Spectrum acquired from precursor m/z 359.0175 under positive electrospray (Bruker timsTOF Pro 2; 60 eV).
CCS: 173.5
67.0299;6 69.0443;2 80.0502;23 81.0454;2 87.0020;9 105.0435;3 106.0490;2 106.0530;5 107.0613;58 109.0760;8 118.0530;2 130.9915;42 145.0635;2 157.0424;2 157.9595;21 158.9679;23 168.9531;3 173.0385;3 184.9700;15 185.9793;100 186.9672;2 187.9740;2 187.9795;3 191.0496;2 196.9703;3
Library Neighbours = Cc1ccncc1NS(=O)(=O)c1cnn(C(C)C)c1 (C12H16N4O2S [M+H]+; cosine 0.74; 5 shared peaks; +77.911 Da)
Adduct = [M+H]+
Formula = C12H15BrN4O2S
Fragments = 185.9793 C6H7BrN2+, 157.9595 C5H5BrN+, 130.9915 C3H3N2O2S+, 107.0613 C6H7N2+, 80.0502 C5H6N+
Groups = sulfonamide, pyridine, imidazole, aryl bromide
Smiles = n1cc(Br)cc(C)c1NS(=O)(=O)c1cn(C(C)C)cn1
